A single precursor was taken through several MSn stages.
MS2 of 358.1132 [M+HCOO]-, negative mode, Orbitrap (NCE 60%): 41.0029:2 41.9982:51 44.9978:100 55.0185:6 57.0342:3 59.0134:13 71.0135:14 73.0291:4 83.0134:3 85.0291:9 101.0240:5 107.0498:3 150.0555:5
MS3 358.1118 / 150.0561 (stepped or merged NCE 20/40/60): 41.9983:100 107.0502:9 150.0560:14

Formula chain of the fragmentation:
C15H20NO9-, minus C7H12O7 gives C8H8NO2-
{"formula": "C14H19NO7", "class": "Lipids and lipid-like molecules > Fatty Acyls > Fatty acyl glycosides", "smiles": "NC(=O)C(OC1OC(CO)C(O)C(O)C1O)c1ccccc1", "name": "(2R)-2-phenyl-2-[(2S,3R,4S,5S,6R)-3,4,5-trihydroxy-6-(hydroxymethyl)oxan-2-yl]oxyacetamide"}
